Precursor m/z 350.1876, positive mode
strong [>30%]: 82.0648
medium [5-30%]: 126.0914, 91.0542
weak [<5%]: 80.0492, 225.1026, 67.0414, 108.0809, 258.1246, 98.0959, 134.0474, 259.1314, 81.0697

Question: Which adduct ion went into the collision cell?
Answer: [M+H]+
Question: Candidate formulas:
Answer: C9H26F2N7O3P (+0.1 ppm), C11H24FN9OS (-1.5 ppm), C20H28ClNO2 (-1.5 ppm), C21H23N3O2 (+3.7 ppm), C13H22F3N7O (-9.9 ppm); 38 CHNOPSFCl formulas within 10 ppm
Question: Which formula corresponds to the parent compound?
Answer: C21H23N3O2
Question: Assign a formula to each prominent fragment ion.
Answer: 225.1026 C14H13N2O+; 91.0542 C7H7+; 82.0648 C5H8N+
Question: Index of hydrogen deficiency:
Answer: 12
Question: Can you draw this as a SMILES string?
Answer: c1ccc(COc2ccc(-c3noc(CCC4CCNC4)n3)cc2)cc1
Question: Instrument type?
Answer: Bruker timsTOF Pro 2
Question: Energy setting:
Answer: 40 eV
Question: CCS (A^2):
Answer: 194.8
